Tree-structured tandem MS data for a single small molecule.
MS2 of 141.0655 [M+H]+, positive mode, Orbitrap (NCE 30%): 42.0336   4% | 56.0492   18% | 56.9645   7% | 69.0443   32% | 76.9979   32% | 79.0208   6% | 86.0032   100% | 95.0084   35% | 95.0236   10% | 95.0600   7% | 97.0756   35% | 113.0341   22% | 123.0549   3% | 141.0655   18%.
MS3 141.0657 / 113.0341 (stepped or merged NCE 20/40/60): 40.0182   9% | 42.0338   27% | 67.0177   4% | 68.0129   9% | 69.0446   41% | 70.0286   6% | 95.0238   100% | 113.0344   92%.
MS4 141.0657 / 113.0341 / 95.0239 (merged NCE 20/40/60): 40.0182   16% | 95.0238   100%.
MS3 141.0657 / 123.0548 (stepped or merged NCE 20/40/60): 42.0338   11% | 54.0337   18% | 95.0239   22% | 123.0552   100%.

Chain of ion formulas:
C6H9N2O2+, minus C2H4 gives C4H5N2O2+, minus H2O gives C4H3N2O+
C6H9N2O2+, minus H2O gives C6H7N2O+
Formula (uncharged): C6H8N2O2. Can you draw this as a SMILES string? CCn1cc(C(=O)O)cn1.
